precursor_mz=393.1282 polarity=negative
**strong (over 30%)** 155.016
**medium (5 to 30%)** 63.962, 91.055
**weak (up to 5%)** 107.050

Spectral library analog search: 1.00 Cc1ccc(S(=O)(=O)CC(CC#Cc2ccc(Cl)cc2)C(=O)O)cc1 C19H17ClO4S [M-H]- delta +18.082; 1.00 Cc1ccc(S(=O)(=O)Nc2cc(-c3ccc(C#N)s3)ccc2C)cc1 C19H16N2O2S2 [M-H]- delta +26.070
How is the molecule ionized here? [M-H]-
Monoisotopic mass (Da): 394.1351
Identify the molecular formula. C22H22N2O3S
Identify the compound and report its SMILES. Cc1ccc(COc2cccc(C=NNS(=O)(=O)c3ccc(C)cc3)c2)cc1
Which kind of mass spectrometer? Orbitrap ID-X
CE: NCE 15/20/60 merged
